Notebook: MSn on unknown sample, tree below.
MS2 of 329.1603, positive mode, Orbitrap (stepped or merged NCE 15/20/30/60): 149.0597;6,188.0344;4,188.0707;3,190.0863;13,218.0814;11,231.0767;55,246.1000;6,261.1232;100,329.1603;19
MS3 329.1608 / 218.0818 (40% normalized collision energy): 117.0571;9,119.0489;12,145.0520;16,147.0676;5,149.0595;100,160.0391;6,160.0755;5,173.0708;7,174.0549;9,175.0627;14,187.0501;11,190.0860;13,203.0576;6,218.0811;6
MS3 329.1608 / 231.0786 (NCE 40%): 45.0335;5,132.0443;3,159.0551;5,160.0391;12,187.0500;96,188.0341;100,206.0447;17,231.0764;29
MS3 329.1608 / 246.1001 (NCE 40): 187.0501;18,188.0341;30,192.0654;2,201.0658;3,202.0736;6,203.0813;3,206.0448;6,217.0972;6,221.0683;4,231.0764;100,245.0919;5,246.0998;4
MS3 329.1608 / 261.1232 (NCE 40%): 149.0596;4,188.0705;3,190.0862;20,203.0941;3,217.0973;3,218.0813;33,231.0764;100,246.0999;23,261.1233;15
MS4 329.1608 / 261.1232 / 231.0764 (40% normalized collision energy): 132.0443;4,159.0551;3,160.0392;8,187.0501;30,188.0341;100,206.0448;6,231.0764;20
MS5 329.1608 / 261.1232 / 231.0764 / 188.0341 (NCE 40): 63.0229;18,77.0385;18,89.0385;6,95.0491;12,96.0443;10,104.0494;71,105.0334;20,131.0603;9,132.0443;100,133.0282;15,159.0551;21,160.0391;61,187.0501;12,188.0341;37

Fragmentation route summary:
C17H21N4O3+, minus C5H9N3 gives C12H12NO3+
C17H21N4O3+, minus C4H7N2 gives C13H14N2O3+
C17H21N4O3+, minus C3H4N2 gives C14H17N2O3+, minus C2H6 gives C12H11N2O3+, minus C2H5N gives C10H6NO3+
{"adduct": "[M+H]+", "formula": "C17H20N4O3", "smiles": "COc1ccc(OC)c2c1cc(C(=O)NCCn1ccnc1)n2C"}
